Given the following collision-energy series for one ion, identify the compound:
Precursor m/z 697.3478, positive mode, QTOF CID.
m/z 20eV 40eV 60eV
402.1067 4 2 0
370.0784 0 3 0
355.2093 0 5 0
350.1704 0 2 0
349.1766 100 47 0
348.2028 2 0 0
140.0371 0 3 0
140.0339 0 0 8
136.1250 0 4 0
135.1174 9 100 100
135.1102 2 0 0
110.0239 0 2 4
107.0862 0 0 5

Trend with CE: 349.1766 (C18H25N2O5+) dominant early, 135.1174 (C10H15+) dominant late.
- What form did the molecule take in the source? [2M+H]+
- Which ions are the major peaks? 349.1766 C18H25N2O5+, 135.1174 C10H15+
- what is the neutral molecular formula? C18H24N2O5
- What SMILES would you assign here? COC(=O)c1ncoc1COCC(=O)NC12CC3CC(CC(C3)C1)C2
- Can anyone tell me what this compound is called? methyl 5-({[(adamantan-1-yl)carbamoyl]methoxy}methyl)-1,3-oxazole-4-carboxylate
